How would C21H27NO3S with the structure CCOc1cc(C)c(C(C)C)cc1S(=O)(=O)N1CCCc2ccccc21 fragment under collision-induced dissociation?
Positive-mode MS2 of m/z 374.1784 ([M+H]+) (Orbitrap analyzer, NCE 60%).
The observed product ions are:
133.088	100	C9H11N+
132.080	46	C9H10N+
104.049	6	C7H6N+
148.075	6
118.065	3	C8H8N+
105.069	2	C8H9+
